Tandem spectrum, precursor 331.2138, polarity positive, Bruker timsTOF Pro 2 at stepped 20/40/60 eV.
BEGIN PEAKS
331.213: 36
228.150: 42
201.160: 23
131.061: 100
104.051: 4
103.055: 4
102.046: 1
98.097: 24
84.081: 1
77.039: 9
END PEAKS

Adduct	[M+H]+
Formula	C18H26N4O2
Fragments	228.150 C14H18N3+, 201.160 C10H21N2O2+, 131.061 C8H7N2+, 98.097 C6H12N+, 77.039 C6H5+
Rdbe	8
Name	{1-[(1H-indazol-6-yl)methyl]piperidin-2-yl}methyl N-propylcarbamate
Smiles	C1CCC(COC(=O)NCCC)N(Cc2ccc3cn[nH]c3c2)C1
